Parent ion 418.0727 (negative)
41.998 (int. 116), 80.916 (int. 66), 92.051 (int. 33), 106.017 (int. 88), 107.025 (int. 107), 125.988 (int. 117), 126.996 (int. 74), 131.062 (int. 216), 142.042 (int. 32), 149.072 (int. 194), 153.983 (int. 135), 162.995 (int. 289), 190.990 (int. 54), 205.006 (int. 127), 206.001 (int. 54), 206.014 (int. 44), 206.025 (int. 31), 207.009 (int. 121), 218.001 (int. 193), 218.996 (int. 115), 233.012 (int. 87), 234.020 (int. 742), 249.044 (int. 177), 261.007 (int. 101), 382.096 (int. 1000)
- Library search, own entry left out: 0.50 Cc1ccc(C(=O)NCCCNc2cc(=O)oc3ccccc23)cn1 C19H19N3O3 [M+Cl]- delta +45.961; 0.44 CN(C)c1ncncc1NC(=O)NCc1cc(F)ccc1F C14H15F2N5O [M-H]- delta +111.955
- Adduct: [M+Cl]-
- Proposed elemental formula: C20H18ClN3O3
- Major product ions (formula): 382.096 C20H17ClN3O3-; 218.001 C11H5ClNO2-; 162.995 C9H4ClO-; 149.072 C8H9N2O-; 131.062 C8H7N2-
- Detected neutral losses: ClH (hydrogen chloride) to 382.096
- List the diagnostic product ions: 41.998 = cyanate
- Functional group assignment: amide; methoxy; aniline nitrogen; benzene ring; furan; aryl chloride
- What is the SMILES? COc1ccc(-c2ccc(C=NNC(=O)CNc3ccccc3)o2)cc1Cl
- Title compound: 2-anilino-N'-{[5-(3-chloro-4-methoxyphenyl)-2-furyl]methylene}acetohydrazide
- Which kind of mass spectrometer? Orbitrap ID-X, MSn scans merged into one pseudo-MS2
- Which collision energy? NCE 15/20/40/60 merged
